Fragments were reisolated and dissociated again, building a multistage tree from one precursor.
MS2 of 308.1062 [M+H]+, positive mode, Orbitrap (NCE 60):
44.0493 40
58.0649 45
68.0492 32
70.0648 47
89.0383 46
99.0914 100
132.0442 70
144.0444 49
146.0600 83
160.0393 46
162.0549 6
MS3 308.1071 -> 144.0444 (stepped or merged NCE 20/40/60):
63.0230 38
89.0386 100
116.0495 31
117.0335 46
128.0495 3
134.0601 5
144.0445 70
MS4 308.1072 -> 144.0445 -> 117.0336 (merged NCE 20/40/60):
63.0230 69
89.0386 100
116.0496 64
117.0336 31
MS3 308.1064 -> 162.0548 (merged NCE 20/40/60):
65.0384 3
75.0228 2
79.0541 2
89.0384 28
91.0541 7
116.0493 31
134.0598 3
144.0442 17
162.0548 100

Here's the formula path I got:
C14H18N3O3S+ -(C5H12N2O2S)-> C9H6NO+ -(CHN)-> C8H5O+
FORMULA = C14H17N3O3S
SMILES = O=c1[nH]ccc2c(S(=O)(=O)N3CCCNCC3)cccc12
NAME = Hydroxyfasudil
